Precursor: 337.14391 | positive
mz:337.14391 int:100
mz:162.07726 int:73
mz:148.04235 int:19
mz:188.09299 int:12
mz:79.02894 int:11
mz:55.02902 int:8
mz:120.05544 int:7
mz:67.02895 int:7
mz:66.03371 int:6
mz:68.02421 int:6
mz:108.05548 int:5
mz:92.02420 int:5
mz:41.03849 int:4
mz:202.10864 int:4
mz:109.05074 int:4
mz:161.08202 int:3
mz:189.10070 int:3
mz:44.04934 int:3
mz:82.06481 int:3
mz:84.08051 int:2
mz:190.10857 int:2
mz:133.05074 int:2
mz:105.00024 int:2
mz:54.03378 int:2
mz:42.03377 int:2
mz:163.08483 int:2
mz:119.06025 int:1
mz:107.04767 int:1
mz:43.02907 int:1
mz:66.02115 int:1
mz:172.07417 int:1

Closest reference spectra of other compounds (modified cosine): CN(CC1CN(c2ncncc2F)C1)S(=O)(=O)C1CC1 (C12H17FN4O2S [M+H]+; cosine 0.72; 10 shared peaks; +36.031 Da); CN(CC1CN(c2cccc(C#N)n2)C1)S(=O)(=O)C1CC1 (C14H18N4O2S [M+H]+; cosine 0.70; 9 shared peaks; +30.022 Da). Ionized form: [M+H]+. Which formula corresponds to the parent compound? C14H20N6O2S. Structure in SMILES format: Cc1cc(N2CC(CN(C)S(=O)(=O)C3CC3)C2)n2ncnc2n1. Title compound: N-methyl-N-[(1-{5-methyl-[1,2,4]triazolo[1,5-a]pyrimidin-7-yl}azetidin-3-yl)methyl]cyclopropanesulfonamide. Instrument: Orbitrap ID-X, MSn scans merged into one pseudo-MS2. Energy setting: stepped or merged NCE 20/40/45/60.
